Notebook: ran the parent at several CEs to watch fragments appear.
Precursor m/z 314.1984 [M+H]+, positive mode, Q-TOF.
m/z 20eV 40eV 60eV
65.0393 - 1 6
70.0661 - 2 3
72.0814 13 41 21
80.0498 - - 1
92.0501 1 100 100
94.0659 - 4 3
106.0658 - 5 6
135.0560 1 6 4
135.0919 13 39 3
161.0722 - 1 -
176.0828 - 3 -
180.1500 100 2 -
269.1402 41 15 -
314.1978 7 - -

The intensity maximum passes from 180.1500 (C10H18N3+) at low energy to 92.0501 (C6H6N+) at high energy.
Fragmentation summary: 269.1402 C15H17N4O+; 180.1500 C10H18N3+; 135.0919 C8H11N2+; 92.0501 C6H6N+; 72.0814 C4H10N+. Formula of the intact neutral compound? C17H23N5O. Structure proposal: CN(C)CCN(Cc1cccnc1)C(=O)NCc1cccnc1.
